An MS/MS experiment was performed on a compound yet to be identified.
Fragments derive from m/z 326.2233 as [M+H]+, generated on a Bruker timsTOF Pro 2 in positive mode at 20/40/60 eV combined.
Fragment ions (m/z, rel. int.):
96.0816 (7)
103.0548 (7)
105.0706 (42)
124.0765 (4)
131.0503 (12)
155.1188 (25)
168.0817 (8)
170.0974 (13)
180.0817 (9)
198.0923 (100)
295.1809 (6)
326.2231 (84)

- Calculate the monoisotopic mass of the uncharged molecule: 325.2154
- PRECURSOR_FORMULA: C20H28N3O+
- Exercise: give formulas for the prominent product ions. 198.0923 C13H12NO+, 180.0817 C13H10N+, 170.0974 C12H12N+, 168.0817 C12H10N+, 155.1188 C8H15N2O+, 105.0706 C8H9+, 103.0548 C8H7+, 96.0816 C6H10N+
- Peak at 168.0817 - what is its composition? C12H10N+
- The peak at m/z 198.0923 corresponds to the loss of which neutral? C7H16N2
- What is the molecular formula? C20H27N3O
- Double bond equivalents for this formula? 9
- Moieties: amide; secondary amine; benzene ring; piperidine
- Translate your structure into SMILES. c1(CCn2cccc2C(=O)N2CCCC(CNC)C2)ccccc1
